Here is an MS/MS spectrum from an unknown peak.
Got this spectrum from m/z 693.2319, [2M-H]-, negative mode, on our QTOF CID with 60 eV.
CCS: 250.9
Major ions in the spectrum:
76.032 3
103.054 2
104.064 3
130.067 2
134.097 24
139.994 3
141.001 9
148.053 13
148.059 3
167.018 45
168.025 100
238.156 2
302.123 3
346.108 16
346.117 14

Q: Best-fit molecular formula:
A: C18H21NO4S
Q: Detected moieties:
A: carboxylic acid, aniline nitrogen, sulfonamide, benzene ring
Q: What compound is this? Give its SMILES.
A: O=S(=O)(c1ccc(CCC(=O)O)cc1)N(C)c1cc(C)ccc1C
